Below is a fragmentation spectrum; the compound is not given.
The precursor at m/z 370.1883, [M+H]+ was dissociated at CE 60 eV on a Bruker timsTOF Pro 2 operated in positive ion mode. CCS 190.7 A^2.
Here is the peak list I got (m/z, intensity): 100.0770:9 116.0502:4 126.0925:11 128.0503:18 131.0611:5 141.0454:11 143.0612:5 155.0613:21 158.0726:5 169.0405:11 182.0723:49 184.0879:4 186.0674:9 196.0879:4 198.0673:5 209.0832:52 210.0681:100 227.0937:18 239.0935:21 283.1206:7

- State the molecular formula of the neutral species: C19H23N5O3
- What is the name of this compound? 5-[2-hydroxy-3-(morpholin-4-yl)propyl]-6-methyl-1-phenyl-1H,4H,5H-pyrazolo[3,4-d]pyrimidin-4-one
- Please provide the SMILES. c1ccccc1-n1ncc2c(=O)n(CC(O)CN3CCOCC3)c(C)nc21
